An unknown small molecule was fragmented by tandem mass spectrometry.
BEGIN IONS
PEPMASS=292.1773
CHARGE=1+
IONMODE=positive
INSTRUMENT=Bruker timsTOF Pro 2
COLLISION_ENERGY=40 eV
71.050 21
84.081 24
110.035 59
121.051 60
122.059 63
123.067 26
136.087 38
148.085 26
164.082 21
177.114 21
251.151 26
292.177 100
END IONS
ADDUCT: [M+H]+
FORMULA: C14H21N5O2
SMILES: COCC1CN(c2cc3nncn3c(C)n2)CC(C)(C)O1
NAME: 6-(methoxymethyl)-2,2-dimethyl-4-{5-methyl-[1,2,4]triazolo[4,3-c]pyrimidin-7-yl}morpholine
